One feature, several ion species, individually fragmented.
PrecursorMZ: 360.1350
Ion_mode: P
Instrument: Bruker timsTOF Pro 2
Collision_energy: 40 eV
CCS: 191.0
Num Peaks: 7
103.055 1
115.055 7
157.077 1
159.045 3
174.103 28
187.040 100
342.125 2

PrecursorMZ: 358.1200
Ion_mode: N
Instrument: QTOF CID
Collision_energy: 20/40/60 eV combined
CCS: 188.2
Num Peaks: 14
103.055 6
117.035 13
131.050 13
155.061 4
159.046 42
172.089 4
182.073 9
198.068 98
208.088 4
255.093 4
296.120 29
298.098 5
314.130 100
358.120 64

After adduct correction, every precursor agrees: 359.1277 from 360.1350 as [M+H]+, 359.1273 from 358.1200 as [M-H]-.
What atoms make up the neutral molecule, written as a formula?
C21H17N3O3
Give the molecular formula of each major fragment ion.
from the [M-H]- precursor, 314.130 C20H16N3O-, 198.068 C11H8N3O-, 159.046 C10H7O2-, 131.050 C9H7O-, 117.035 C8H5O-
Structure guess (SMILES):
Cc1ccc(-c2ncc[nH]2)cc1NC(=O)c1c(C)c2ccccc2oc1=O
Record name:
N-[5-(1H-imidazol-2-yl)-2-methylphenyl]-4-methyl-2-oxo-2H-chromene-3-carboxamide
